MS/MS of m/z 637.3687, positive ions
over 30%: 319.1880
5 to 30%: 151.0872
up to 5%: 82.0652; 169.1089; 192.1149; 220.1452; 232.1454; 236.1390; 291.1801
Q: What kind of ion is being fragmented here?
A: [2M+H]+
Q: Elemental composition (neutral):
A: C15H22N6O2
Q: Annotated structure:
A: CC(C)(C)c1cc(C(=O)N2CCC(O)(Cn3ccnn3)C2)[nH]n1
Q: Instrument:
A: Bruker timsTOF Pro 2
Q: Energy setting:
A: 20/40/60 eV combined
Q: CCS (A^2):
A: 248.0
